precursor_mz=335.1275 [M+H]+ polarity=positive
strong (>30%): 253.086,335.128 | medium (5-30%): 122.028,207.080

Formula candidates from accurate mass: C13H22N2O6S (+1.1 ppm), C14H15FN6O3 (+3.8 ppm), C12H23N4O3PS (-7.9 ppm), C14H18ClF3N4 (+9.0 ppm); 76 CHNOPSFCl formulas within 10 ppm. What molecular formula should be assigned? C13H22N2O6S. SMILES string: CS(=O)(=O)N(CC(=O)O)CC1CN(C(=O)CC2CC2)CCO1. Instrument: Bruker timsTOF Pro 2. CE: 20 eV. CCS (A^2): 168.5.
